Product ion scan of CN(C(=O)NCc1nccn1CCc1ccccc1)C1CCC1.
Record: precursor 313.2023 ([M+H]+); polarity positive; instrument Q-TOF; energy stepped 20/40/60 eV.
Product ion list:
msms <- data.frame(x = c(77.0392, 79.0548, 103.0547, 105.0702, 185.1082, 228.1148, 313.2029),
  rel = c(4, 4, 5, 43, 14, 100, 2),
  assignment = c("C6H5+", "C6H7+", "C8H7+", "C8H9+", "C12H13N2+", "C13H14N3O+", "C18H25N4O+"))
CCS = 173.0
